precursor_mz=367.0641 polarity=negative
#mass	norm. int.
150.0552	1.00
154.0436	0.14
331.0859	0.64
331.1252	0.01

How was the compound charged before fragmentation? [M+Cl]-
Which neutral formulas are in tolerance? C13H10F2N8O (+0.4 ppm), C15H22ClO4P (+0.8 ppm), C15H16N4O3S (+1.2 ppm), C10H23Cl2N4O2P (+3.4 ppm); 40 CHNOPSFCl formulas within 5 ppm
Give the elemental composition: C15H16N4O3S
Ion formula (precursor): C15H16ClN4O3S-
Structure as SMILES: COC(=O)c1ccc(NC(=O)Nc2c3c(nn2C)CSC3)cc1
Instrument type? Orbitrap ID-X
CE: NCE 20
